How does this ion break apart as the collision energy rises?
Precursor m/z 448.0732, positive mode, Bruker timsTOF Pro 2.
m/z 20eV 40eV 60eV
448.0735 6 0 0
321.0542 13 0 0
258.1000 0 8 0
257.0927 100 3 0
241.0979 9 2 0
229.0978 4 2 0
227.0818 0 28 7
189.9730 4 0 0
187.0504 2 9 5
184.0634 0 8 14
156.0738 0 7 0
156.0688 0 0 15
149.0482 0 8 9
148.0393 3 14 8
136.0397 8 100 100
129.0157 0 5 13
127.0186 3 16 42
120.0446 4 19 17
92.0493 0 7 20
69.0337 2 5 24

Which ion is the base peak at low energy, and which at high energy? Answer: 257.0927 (C14H13N2O3+) and 136.0397 (C7H6NO2+), respectively.
Q: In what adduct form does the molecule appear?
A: [M+H]+
Q: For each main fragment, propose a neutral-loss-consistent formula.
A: 321.0542 C14H13N2O5S+; 257.0927 C14H13N2O3+; 227.0818 C13H11N2O2+; 148.0393 C8H6NO2+; 136.0397 C7H6NO2+; 120.0446 C7H6NO+; 92.0493 C6H6N+
Q: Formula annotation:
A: C20H18ClN3O5S
Q: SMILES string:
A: COc1ccc(NC(=O)c2cc(C3CC3)on2)cc1S(=O)(=O)Nc1ccccc1Cl
